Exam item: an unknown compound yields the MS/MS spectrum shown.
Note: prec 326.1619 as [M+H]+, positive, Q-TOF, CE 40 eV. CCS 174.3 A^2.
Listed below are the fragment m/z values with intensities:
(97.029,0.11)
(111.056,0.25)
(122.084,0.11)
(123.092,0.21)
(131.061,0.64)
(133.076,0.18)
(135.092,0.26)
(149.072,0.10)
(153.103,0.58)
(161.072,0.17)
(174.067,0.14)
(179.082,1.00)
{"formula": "C17H19N5O2", "smiles": "Cn1ccnc1C1OCCC1C(=O)NCc1nc2ccccc2[nH]1", "name": "(2R,3R)-N-[(1H-1,3-benzodiazol-2-yl)methyl]-2-(1-methyl-1H-imidazol-2-yl)oxolane-3-carboxamide"}
